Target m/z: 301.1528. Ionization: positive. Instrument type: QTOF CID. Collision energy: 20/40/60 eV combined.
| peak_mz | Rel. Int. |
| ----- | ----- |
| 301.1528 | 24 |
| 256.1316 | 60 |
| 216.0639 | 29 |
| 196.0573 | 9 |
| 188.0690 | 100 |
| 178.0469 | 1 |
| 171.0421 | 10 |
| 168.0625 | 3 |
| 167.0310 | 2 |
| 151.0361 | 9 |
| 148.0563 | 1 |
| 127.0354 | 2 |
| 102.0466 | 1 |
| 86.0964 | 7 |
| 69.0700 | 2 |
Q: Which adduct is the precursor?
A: [M+H]+
Q: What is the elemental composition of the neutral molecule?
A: C15H19F3N2O
Q: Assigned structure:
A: CC(NCC1CCC1)(C(N)=O)c1cccc(C(F)(F)F)c1
